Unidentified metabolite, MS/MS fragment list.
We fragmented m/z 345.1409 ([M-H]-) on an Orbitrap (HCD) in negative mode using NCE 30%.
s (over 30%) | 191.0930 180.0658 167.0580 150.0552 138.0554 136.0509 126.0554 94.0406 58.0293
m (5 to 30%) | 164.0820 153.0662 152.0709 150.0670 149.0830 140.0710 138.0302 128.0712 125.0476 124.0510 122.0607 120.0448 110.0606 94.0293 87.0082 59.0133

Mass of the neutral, [M-H]- basis: 345.1409 + 1.0073 = 346.1482 Da
Formula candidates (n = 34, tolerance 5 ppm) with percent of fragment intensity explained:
C15H27N2O3PS +0.5 ppm, 69%
C13H22N4O7 -1.9 ppm, 95%
C14H23FN4O3S +2.0 ppm, 95%
C14H26N4O2S2 -4.5 ppm, 77%
Fragment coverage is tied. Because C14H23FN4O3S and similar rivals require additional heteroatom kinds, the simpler C13H22N4O7 is chosen (-1.9 ppm; RDBE 5).
Fragment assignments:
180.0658 C9H10NO3-, loss of C4H11N3O4
150.0552 C8H8NO2-, loss of C5H13N3O5
138.0554 C7H8NO2-, loss of C6H13N3O5
136.0509 C6H6N3O-, loss of C7H15NO6
126.0554 C6H8NO2-, loss of C7H13N3O5
Classification: Organic acids and derivatives > Carboxylic acids and derivatives > Carboxylic acid derivatives
Compound: Laninamivir. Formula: C13H22N4O7. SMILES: COC(C(O)CO)C1OC(C(=O)O)=CC(N=C(N)N)C1NC(C)=O.
